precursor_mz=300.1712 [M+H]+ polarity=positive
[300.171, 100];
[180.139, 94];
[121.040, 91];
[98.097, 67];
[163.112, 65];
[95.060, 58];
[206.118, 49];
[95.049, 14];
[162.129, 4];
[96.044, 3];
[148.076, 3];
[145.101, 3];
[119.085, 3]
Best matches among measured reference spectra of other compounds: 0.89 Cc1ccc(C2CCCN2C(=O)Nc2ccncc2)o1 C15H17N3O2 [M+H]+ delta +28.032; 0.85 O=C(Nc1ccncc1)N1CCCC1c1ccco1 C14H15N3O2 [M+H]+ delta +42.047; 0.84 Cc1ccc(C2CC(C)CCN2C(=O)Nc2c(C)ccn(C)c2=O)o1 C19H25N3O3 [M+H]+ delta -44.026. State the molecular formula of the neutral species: C17H21N3O2. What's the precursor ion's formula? C17H22N3O2+. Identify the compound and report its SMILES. Cc1ccc(C2CC(C)CCN2C(=O)Nc2ccncc2)o1. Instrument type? Bruker timsTOF Pro 2. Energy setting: 20 eV. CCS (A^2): 175.5.
